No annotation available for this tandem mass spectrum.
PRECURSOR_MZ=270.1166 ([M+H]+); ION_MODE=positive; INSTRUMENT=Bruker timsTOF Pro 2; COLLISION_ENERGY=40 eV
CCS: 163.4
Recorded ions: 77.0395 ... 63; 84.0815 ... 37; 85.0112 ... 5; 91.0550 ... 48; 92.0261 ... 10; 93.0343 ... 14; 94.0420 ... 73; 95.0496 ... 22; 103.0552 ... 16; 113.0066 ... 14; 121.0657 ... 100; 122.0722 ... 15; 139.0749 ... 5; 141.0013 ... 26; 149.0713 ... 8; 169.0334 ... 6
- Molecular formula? C13H19NO3S
- Compound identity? 3-ethoxy-N-[(1R,2R)-2-ethylcyclopropyl]benzene-1-sulfonamide
- Structure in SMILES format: CCOc1cccc(S(=O)(=O)NC2CC2CC)c1
